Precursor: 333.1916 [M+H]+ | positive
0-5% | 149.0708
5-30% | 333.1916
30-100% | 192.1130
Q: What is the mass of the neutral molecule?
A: 332.1848
Q: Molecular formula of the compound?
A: C17H24N4O3
Q: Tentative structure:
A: O=C(NC1CCC(O)CC1)N1CCN(C(=O)c2ccccn2)CC1
Q: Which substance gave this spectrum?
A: 4-(pyridine-2-carbonyl)-N-[(1r,4r)-4-hydroxycyclohexyl]piperazine-1-carboxamide
Q: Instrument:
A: Orbitrap ID-X
Q: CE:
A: NCE 15%
